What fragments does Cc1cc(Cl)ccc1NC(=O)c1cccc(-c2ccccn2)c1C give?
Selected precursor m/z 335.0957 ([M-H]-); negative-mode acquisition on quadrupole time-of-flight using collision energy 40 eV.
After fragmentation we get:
130.0296:40[C8H4NO-] 140.0267:307[C7H7ClN-] 166.0065:999[C8H5ClNO-] 166.0664:944[C12H8N-] 168.0818:281[C12H10N-] 281.1054:30 317.0850:706[C20H14ClN2-] 335.0965:639[C20H16ClN2O-]
Ion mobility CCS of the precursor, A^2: 187.3
